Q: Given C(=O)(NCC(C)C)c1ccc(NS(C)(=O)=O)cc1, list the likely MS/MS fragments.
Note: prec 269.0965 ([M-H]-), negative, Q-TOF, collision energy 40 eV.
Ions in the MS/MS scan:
No.,Product m/z,norm. int. %
1,76.969,4
2,90.034,2
3,92.050,100
4,132.033,3
5,147.056,3
6,169.021,4
7,189.104,17
8,190.110,43
9,191.119,70
10,269.093,2
CCS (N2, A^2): 181.7
